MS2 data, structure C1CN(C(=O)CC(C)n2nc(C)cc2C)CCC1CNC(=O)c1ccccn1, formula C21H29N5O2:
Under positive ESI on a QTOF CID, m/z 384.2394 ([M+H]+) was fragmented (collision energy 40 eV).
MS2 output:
{"ms2": [[69.0348, 4], [97.0769, 62], [98.0972, 26], [106.0299, 3], [123.0927, 15], [135.0561, 8], [165.1029, 100], [200.1192, 2], [202.1348, 3], [203.1190, 9], [220.1454, 82], [246.1245, 6], [288.1714, 13]]}
